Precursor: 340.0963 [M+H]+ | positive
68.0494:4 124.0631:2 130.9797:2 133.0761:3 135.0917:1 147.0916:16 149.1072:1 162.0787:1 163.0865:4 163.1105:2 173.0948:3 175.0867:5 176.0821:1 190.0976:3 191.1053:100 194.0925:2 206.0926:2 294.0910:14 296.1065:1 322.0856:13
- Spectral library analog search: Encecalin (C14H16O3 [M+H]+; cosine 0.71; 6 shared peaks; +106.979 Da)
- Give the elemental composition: C14H17N3O5S
- Molecular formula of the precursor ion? C14H18N3O5S+
- What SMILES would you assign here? Cn1cc(C(=O)O)c(C2CCCN(S(=O)(=O)c3ccoc3)C2)n1
- Instrument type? Orbitrap ID-X
- Which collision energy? NCE 30
